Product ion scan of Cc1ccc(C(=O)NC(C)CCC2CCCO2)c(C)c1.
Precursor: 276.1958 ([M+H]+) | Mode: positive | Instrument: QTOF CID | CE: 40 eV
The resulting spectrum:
133.0654 (100, C9H9O+), 105.0704 (56, C8H9+), 79.0549 (6, C6H7+), 103.0547 (6, C8H7+), 77.0394 (4, C6H5+), 107.0861 (3, C8H11+)
